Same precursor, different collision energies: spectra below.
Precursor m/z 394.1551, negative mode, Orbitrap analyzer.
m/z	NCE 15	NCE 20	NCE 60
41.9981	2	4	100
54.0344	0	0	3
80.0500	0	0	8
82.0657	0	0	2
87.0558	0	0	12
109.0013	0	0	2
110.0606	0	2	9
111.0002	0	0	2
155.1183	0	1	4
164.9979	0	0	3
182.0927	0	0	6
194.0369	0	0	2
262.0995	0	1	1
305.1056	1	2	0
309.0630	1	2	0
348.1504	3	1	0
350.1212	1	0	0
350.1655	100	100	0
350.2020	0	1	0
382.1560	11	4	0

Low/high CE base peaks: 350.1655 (C18H25ClN3O2-) / 41.9981 (CNO-).
{"adduct": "[M-H]-", "formula": "C19H26ClN3O4", "smiles": "CCC(NC(=O)C1CCN(C(=O)N(C)C)CC1)(C(=O)O)c1ccc(Cl)cc1"}
